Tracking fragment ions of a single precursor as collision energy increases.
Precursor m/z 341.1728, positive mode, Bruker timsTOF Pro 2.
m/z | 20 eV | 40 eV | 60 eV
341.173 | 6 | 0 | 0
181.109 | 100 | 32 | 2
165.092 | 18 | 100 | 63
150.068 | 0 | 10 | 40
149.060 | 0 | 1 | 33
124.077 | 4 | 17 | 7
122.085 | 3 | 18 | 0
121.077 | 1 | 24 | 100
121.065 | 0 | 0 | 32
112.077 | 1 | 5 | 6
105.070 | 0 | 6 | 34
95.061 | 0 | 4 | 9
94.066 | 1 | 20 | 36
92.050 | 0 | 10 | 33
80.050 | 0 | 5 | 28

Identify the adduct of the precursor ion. [M+H]+. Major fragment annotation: 181.109 C8H13N4O+; 150.068 C7H8N3O+; 94.066 C6H8N+; 92.050 C6H6N+; 80.050 C5H6N+. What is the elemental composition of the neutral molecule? C17H20N6O2. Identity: 3-benzyl-5-{[(3S,4S)-3-methoxy-4-(1H-1,2,3-triazol-4-yl)pyrrolidin-1-yl]methyl}-1,2,4-oxadiazole. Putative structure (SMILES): COC1CN(Cc2nc(Cc3ccccc3)no2)CC1c1c[nH]nn1.
